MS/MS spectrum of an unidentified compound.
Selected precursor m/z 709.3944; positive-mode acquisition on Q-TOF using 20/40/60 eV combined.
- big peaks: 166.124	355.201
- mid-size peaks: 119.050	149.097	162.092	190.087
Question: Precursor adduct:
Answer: [2M+H]+
Question: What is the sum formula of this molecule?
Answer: C21H26N2O3
Question: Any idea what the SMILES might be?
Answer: Cc1cccc(C(=O)NC(C)C(=O)N2CCC(C)CC2c2ccco2)c1
